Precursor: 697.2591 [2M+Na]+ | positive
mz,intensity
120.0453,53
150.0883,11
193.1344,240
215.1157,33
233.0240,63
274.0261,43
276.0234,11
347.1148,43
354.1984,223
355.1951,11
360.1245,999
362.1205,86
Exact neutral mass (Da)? 337.1348
Molecular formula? C17H23NO4S
Fragment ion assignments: 360.1245 C17H23NNaO4S+, 233.0240 C10H10NaO3S+
Annotated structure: CC1(C)Cc2cccc(S(=O)(=O)N3CCOCC34CCC4)c2O1
Which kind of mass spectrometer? Bruker timsTOF Pro 2
Collision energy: 60 eV
CCS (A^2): 254.6
